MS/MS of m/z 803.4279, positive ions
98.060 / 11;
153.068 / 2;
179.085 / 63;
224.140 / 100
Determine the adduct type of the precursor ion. [2M+H]+. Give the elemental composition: C17H31N5O4S. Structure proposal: CS(=O)(=O)NC1CCCN(C(=O)NC2CCCN(C(=O)N3CCCC3)C2)C1. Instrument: Bruker timsTOF Pro 2. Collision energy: 60 eV. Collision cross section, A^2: 279.9.
